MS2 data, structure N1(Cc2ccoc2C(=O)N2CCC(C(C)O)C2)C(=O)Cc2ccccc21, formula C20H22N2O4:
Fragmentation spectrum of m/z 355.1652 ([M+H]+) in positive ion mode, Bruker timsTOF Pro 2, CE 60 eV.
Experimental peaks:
LOW, up to 5%: 81.035 [C5H5O+] 118.066 [C8H8N+] 125.024 129.071 156.081 [C11H10N+]. MID, 5 to 30%: 91.056 [C7H7+] 184.077 [C12H10NO+] 194.061 [C13H8NO+] 212.072 [C13H10NO2+]. HIGH, over 30%: 109.029 [C6H5O2+].
CCS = 184.7
